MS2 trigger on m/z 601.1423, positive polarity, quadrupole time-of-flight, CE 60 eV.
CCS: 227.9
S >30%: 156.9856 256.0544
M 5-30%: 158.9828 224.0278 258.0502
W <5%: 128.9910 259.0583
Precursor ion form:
[2M+H]+
Assigned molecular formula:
C13H14ClFN2O3
Inferred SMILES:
COC1CC(C(N)=O)N(C(=O)c2cc(F)cc(Cl)c2)C1
